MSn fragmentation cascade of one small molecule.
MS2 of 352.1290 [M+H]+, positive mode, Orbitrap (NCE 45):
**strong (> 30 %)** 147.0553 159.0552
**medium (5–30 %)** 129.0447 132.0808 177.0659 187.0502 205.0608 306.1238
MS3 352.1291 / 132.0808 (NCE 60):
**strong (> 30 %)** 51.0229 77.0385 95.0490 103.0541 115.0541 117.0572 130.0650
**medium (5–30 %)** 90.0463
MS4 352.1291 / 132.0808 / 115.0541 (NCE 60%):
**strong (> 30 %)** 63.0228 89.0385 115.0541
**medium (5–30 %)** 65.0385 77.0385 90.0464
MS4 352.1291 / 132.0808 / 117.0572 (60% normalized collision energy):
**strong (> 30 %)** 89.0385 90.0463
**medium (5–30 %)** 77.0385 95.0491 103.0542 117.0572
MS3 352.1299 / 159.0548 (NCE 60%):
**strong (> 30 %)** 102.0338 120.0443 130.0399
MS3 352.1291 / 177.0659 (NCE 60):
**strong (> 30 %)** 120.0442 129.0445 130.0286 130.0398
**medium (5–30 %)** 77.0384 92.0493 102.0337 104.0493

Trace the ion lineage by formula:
C19H18N3O4+, minus C10H8N2O4 gives C9H10N+, minus H3N gives C9H7+
C19H18N3O4+, minus C10H8N2O4 gives C9H10N+, minus CH3 gives C8H7N+
C19H18N3O4+, minus C10H11NO3 gives C9H7N2O+
FORMULA: C19H17N3O4
SMILES: O=C(Cn1cnc2ccccc2c1=O)NC(Cc1ccccc1)C(=O)O
